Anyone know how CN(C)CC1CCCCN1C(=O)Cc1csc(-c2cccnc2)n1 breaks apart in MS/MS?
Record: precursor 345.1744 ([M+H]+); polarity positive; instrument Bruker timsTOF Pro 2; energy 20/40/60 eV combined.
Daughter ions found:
strong (>30%): 300.1180
medium (5-30%): 345.1756 98.0971 175.0332
weak (<5%): 203.0289
CCS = 178.3
